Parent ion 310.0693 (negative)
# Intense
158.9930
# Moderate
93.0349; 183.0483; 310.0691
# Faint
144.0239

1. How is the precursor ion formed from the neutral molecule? [M-H]-
2. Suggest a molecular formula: C13H17N3O2S2
3. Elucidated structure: CCNc1nnc(SCC(O)COc2ccccc2)s1
4. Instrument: Bruker timsTOF Pro 2
5. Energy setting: 20 eV
6. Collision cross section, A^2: 174.2
